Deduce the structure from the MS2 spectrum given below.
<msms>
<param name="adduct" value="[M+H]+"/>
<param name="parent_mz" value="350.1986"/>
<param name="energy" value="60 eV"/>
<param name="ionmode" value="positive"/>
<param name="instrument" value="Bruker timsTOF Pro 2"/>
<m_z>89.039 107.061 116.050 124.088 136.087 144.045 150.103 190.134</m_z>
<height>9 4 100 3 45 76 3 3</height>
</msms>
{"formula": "C20H23N5O", "smiles": "Cc1cc(N2CCC(NC(=O)c3ccc4[nH]ccc4c3)CC2)nc(C)n1", "name": "N-[1-(2,6-dimethylpyrimidin-4-yl)piperidin-4-yl]-1H-indole-5-carboxamide"}
